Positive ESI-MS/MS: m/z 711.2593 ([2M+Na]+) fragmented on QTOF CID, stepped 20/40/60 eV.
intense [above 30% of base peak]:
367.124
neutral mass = 344.1348
formula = C16H19F3N2O3
precursor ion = C32H38F6N4NaO6+
